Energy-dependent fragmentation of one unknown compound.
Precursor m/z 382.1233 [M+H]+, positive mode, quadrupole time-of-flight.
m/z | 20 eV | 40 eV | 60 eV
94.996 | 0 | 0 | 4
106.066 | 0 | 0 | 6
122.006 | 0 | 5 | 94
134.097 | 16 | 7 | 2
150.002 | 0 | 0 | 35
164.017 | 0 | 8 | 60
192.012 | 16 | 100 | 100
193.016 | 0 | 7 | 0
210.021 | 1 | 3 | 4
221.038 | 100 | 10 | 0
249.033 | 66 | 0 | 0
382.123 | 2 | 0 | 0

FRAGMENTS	192.012 C9H6NO2S+; 164.017 C8H6NOS+; 150.002 C7H4NOS+; 134.097 C9H12N+; 122.006 C6H4NS+
FORMULA	C20H19N3O3S
SMILES	Cc1oc(-c2cccs2)nc1C(=O)NCC(=O)N1CCCc2ccccc21
NAME	5-methyl-N-[2-oxo-2-(1,2,3,4-tetrahydroquinolin-1-yl)ethyl]-2-(thiophen-2-yl)-1,3-oxazole-4-carboxamide
